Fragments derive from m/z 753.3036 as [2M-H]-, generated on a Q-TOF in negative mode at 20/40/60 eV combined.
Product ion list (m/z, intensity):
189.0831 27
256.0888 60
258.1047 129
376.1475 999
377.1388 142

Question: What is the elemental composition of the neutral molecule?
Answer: C19H21F2N3O3
Question: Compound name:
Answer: 1-[1-tert-butyl-3-(2,4-difluorophenyl)-1H-pyrazole-4-carbonyl]pyrrolidine-3-carboxylic acid
Question: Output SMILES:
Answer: C(=O)(c1cn(C(C)(C)C)nc1-c1ccc(F)cc1F)N1CCC(C(=O)O)C1
